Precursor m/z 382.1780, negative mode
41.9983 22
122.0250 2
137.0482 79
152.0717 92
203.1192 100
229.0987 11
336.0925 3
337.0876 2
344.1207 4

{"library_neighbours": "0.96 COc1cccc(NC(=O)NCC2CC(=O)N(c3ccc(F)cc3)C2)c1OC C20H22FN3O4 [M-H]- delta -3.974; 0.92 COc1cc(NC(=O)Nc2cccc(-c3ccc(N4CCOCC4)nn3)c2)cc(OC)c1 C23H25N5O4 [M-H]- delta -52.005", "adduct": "[M-H]-", "formula": "C21H25N3O4", "fragments": "203.1192 C12H15N2O-, 152.0717 C8H10NO2-, 137.0482 C7H7NO2-", "smiles": "COc1ccc(NC(=O)NCC2CC(=O)N(c3ccc(C)cc3)C2)cc1OC", "instrument": "Orbitrap ID-X", "collision_energy": "NCE 20"}
